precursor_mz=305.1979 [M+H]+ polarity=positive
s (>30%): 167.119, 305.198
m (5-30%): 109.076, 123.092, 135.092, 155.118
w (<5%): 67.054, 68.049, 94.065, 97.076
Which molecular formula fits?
C16H24N4O2
Identify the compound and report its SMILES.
c1(C)c(CNC(=O)C2(C#N)CCCC2)c(C)nn1CCOC
Instrument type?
Bruker timsTOF Pro 2
CE:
20/40/60 eV combined
CCS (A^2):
176.2
